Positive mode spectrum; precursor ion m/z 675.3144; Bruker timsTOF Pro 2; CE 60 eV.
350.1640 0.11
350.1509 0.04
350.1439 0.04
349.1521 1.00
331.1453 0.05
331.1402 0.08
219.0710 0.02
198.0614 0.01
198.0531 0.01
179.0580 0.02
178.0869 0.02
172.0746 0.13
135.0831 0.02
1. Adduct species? [2M+Na]+
2. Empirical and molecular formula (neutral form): C19H22N2O3
3. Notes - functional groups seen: alcohol, methoxy, urea, benzene ring
4. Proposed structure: C(=O)(NCCc1ccccc1OC)NC1c2ccccc2CC1O
